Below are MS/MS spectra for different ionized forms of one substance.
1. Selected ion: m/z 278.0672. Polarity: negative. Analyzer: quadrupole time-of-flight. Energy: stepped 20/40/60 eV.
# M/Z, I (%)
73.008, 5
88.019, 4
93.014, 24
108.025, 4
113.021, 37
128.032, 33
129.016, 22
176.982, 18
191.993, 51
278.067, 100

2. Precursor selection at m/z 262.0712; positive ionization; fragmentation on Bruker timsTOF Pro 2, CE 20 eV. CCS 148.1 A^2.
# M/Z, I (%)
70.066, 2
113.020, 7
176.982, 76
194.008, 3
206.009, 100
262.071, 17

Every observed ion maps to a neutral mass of 279.0745 from 278.0672 as [M-H]-, 279.0745 from 262.0712 as [M+H-H2O]+.
Q: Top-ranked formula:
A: C11H15F2NO3S
Q: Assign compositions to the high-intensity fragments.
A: from the [M+H-H2O]+ precursor, 206.009 C7H6F2NO2S+, 176.982 C6H3F2O2S+, 113.020 C6H3F2+
Q: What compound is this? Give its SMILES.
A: c1c(F)cc(F)cc1S(=O)(=O)NCC(O)CCC
